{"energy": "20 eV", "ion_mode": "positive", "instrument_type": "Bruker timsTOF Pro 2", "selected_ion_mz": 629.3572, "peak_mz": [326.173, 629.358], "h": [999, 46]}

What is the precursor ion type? [2M+Na]+. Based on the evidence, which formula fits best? C18H25NO3. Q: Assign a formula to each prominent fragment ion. 326.173 C18H25NNaO3+.
